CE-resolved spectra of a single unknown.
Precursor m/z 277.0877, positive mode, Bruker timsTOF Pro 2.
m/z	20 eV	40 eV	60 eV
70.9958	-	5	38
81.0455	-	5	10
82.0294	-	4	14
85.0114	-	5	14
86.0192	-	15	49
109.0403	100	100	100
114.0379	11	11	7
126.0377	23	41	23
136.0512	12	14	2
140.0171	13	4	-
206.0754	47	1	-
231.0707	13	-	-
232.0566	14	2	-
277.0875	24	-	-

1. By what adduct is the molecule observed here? [M+H]+
2. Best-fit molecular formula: C11H12N6OS
3. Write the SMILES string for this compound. Cc1nc(Cn2nnc3c(cnn3C)c2=O)sc1C
